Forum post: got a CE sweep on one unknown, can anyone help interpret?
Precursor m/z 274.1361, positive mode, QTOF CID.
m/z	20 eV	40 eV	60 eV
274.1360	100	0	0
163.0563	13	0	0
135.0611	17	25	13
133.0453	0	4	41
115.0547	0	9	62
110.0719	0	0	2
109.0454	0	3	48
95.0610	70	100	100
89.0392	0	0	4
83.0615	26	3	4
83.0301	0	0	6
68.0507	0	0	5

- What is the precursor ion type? [M+H]+
- Give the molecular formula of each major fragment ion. 163.0563 C10H8FO+, 135.0611 C9H8F+, 133.0453 C9H6F+, 115.0547 C9H7+, 109.0454 C7H6F+, 83.0615 C4H7N2+
- Top-ranked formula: C15H16FN3O
- Exam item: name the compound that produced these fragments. 1-(4-fluorophenyl)-N-[(1-methyl-1H-pyrazol-4-yl)methyl]cyclopropane-1-carboxamide
- Tentative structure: Cn1cc(CNC(=O)C2(c3ccc(F)cc3)CC2)cn1
